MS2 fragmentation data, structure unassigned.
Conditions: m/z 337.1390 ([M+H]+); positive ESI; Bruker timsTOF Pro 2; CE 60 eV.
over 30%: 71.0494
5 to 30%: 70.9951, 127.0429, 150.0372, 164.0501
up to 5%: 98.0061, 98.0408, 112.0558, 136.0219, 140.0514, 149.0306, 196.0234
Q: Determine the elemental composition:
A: C17H21FN2O2S
Q: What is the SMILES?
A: CC(C)Oc1ccc(F)cc1NCc1csc(C2CCCO2)n1
